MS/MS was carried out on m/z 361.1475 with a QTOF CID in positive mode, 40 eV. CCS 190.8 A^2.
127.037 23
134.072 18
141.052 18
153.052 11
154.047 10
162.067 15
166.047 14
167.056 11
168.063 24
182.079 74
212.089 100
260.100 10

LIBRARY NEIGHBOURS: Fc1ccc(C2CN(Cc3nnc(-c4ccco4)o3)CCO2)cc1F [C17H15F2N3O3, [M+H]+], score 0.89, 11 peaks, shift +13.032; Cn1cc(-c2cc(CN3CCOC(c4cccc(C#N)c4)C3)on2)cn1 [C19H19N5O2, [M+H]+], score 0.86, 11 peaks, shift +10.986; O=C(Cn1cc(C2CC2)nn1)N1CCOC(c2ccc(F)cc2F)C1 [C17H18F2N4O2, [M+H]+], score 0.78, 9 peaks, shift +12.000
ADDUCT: [M+H]+
CANDIDATE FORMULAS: C18H18F2N4O2 (+1.2 ppm), C23H21ClN2 (+2.5 ppm), C24H16N4 (+7.6 ppm), C11H23F2N4O5P (+7.8 ppm); 87 CHNOPSFCl formulas within 10 ppm
FORMULA: C18H18F2N4O2
FRAGMENTS: 212.089 C11H12F2NO+, 182.079 C10H10F2N+, 168.063 C9H8F2N+, 141.052 C8H7F2+, 127.037 C7H5F2+
SMILES: Cn1cc(-c2cc(CN3CCOC(c4ccc(F)cc4F)C3)on2)cn1
